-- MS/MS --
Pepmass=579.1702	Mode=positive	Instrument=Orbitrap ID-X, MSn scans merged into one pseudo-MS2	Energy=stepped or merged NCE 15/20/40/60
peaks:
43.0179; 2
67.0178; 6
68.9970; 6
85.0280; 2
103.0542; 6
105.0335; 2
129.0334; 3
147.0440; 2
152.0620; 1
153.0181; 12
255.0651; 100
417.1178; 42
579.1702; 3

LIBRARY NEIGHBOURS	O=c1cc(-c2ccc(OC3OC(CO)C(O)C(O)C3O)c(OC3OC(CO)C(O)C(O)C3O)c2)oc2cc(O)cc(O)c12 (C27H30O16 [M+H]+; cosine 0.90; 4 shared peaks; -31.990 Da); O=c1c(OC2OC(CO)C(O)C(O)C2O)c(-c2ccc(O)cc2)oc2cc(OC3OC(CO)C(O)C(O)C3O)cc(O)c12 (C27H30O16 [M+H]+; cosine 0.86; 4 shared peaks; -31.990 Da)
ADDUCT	[M+H]+
CANDIDATE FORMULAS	C19H39ClF3N2O6PS2 (+0.3 ppm), C22H30ClF3N8OS2 (+0.8 ppm), C27H30O14 (-1.1 ppm), C23H32ClF5N2O5S (-2.0 ppm), C25H29ClF2N8S2 (+2.8 ppm); 396 CHNOPSFCl formulas within 5 ppm
FORMULA	C27H30O14
PRECURSOR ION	C27H31O14+
FRAGMENTS	417.1178 C21H21O9+, 255.0651 C15H11O4+, 153.0181 C7H5O4+, 68.9970 C3HO2+, 67.0178 C4H3O+
NEUTRAL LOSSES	C6H10O5 (an anhydrohexose) to 417.1178
CLASS	Phenylpropanoids and polyketides / Flavonoids
NP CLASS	Shikimates and Phenylpropanoids > Flavonoids > Flavones
SMILES	O=c1cc(-c2ccccc2)oc2cc(OC3OC(COC4OC(CO)C(O)C(O)C4O)C(O)C(O)C3O)cc(O)c12
NAME	Chrysin 7-O-beta-gentiobioside
REPORTED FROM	Spartium junceum
